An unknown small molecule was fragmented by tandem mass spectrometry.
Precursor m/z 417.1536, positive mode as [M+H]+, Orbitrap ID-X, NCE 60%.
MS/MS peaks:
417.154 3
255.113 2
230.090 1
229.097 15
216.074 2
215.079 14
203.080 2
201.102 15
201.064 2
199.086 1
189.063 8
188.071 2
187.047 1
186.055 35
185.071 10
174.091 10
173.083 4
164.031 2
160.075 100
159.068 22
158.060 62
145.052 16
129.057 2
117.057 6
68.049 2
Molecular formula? C21H19F3N4O2. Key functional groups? amide; methoxy; benzene ring; pyridine; piperazine; trifluoromethyl. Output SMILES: COc1ccc2nccc(C(=O)N3CCN(c4ccc(C(F)(F)F)cn4)CC3)c2c1.
